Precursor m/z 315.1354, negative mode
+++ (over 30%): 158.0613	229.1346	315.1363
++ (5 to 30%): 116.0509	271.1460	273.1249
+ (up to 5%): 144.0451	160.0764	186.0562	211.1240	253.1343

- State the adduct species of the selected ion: [M-H]-
- Exact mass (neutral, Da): 316.1423
- Elemental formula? C17H20N2O4
- Can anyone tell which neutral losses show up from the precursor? C2H2O (ketene) to 273.1249, CO2 (carbon dioxide) to 271.1460
- Which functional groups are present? carboxylic acid, amide, benzene ring
- Top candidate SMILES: CC(=O)N1c2ccccc2CC1C(=O)N(CC(=O)O)CC1CC1
- Which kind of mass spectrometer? Bruker timsTOF Pro 2
- Which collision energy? 20 eV
- CCS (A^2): 176.2
